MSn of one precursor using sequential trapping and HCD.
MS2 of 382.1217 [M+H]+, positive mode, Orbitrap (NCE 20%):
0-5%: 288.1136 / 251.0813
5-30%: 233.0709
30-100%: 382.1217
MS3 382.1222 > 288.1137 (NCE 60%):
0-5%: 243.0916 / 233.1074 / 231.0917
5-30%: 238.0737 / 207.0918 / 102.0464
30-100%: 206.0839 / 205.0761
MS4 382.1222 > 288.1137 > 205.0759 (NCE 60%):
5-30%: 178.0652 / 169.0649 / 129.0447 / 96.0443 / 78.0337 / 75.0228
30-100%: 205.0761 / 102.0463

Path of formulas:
C20H20N3O3S+ -(C2H6O2S)-> C18H14N3O+ -(C4H5NO)-> C14H9N2+
Q: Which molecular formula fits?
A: C20H19N3O3S
Q: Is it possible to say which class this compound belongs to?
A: Carboxylic acids and derivatives / Amino acids, peptides, and analogues
Q: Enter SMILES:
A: CSCCC(NC(=O)c1cc(-c2ccccn2)nc2ccccc12)C(=O)O
